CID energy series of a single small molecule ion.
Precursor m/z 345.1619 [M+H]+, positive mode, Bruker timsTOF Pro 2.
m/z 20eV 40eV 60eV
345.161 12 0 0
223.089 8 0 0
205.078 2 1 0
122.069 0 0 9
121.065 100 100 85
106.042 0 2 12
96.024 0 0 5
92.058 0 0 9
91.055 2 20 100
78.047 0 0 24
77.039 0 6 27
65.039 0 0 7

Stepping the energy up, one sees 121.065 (C8H9O+) lose its lead to 91.055 (C7H7+).
{"fragments": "121.065 C8H9O+; 106.042 C7H6O+; 91.055 C7H7+; 78.047 C6H6+; 77.039 C6H5+", "formula": "C19H21FN2O3", "smiles": "COc1cccc(CN(CC2CCCO2)C(=O)c2ccc(F)cn2)c1"}
